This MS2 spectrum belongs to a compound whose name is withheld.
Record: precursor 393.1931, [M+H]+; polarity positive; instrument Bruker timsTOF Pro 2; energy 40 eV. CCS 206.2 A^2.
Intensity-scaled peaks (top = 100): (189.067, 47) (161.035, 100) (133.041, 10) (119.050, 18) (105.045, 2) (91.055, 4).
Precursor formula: C22H25N4O3+
Going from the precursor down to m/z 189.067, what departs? C12H16N2O
Elemental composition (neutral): C22H24N4O3
Rings/DBs: 13
Elucidated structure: c12cc(C(=O)N3CCN(C(=O)c4ccc(C)cc4)CC3)ccc1[nH]c(OCC)n2
Which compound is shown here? 2-ethoxy-5-[4-(4-methylbenzoyl)piperazine-1-carbonyl]-1H-1,3-benzodiazole
